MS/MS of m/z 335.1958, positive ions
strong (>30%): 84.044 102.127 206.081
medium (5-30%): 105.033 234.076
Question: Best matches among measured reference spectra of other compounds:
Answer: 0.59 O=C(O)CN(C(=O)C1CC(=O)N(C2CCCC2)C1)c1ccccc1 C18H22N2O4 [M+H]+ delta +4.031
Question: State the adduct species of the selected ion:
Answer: [M+H]+
Question: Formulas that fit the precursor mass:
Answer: C13H27ClN6O2 (+0.4 ppm), C18H26N2O4 (-2.2 ppm), C11H23FN8O3 (+2.4 ppm); 12 CHNOPSFCl formulas within 5 ppm
Question: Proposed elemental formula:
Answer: C18H26N2O4
Question: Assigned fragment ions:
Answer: 234.076 C12H12NO4+; 206.081 C11H12NO3+; 105.033 C7H5O+; 102.127 C6H16N+; 84.044 C4H6NO+
Question: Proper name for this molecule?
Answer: proglumide
Question: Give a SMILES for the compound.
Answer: CCCN(CCC)C(=O)C(CCC(=O)O)NC(=O)c1ccccc1
Question: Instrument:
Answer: Orbitrap ID-X
Question: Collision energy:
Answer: NCE 20
